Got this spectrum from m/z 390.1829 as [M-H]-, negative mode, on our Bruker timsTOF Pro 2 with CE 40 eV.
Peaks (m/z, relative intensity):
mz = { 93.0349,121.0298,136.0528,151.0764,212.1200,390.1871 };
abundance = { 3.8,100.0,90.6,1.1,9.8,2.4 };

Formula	C23H25N3O3
Smiles	COc1ccc(CC(=O)Nc2c(C)c(C3CC3)nn2-c2ccccc2)cc1OC
